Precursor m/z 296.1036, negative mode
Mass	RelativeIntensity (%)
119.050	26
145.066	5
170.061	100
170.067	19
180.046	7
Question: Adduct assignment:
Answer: [M-H]-
Question: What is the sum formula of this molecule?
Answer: C16H15N3O3
Question: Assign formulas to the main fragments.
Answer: 180.046 C12H6NO-; 145.066 C10H9O-; 119.050 C8H7O-
Question: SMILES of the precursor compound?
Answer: O=c1[nH]c(C=Cc2ccc3c(c2)CCO3)ncc1C(=O)NC
Question: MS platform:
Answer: Bruker timsTOF Pro 2
Question: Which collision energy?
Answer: 60 eV
Question: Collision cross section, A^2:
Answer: 173.3
